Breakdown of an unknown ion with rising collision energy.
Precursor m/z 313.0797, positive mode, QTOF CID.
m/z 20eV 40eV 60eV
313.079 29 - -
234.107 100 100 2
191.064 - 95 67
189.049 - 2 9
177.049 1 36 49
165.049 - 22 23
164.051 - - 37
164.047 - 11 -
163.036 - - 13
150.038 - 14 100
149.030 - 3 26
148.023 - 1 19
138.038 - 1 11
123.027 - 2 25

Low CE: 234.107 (C12H16N3S+) most intense. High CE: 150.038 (C8H8NS+) most intense.
{"adduct": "[M+H]+", "fragments": "234.107 C12H16N3S+, 191.064 C10H11N2S+, 177.049 C9H9N2S+, 165.049 C8H9N2S+, 164.047 C4H10N3O2S+, 150.038 C8H8NS+, 149.030 C8H7NS+, 148.023 C8H6NS+", "formula": "C12H16N4O2S2", "smiles": "Cc1cccc2sc(N3CCN(S(N)(=O)=O)CC3)nc12"}
